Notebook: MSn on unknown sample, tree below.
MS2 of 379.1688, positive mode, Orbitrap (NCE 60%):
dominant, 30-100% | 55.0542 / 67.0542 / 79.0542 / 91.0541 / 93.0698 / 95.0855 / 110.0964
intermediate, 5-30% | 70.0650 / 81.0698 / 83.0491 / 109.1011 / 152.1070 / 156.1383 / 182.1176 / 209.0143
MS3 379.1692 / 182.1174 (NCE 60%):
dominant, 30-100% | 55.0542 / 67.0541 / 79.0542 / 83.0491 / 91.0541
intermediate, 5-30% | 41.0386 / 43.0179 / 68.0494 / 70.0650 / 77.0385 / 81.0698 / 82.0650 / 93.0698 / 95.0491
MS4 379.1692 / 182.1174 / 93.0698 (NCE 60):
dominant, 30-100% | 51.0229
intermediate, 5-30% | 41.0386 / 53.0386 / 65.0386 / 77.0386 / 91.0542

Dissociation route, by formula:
C19H27N2O4S+, minus C9H11NO2S gives C10H16NO2+, minus C3H7NO2 gives C7H9+
Adduct	[M+H]+
Formula	C19H26N2O4S
Smiles	CSc1cc2c(cc1NC(=O)N1CCC(C3CCOCC3)C1)OCCO2
